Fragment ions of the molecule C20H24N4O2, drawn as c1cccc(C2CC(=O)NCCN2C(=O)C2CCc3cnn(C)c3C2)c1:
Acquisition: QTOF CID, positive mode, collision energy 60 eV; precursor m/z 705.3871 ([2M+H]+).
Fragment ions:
131.0489 | 0.43 / 135.0910 | 0.23 / 163.0879 | 0.24 / 181.0976 | 0.11 / 191.1161 | 0.25 / 205.1452 | 0.10 / 223.1554 | 0.37 / 249.1357 | 0.42 / 353.1977 | 1.00
Collision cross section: 262.7
